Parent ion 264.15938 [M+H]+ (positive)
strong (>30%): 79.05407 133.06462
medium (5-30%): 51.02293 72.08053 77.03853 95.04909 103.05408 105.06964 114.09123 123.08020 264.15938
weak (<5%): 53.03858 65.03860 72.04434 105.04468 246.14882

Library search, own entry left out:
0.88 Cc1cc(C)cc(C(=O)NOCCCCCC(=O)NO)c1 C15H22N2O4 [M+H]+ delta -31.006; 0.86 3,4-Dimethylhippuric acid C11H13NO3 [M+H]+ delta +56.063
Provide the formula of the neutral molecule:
C15H21NO3
Which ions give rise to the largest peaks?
133.06462 C9H9O+, 103.05408 C8H7+, 95.04909 C6H7O+, 79.05407 C6H7+, 77.03853 C6H5+
Assigned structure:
CCc1ccc(C(=O)N(CCC(=O)O)C(C)C)cc1
Instrument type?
Orbitrap ID-X, MSn scans merged into one pseudo-MS2
Which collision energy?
NCE 15/20/40/60 merged
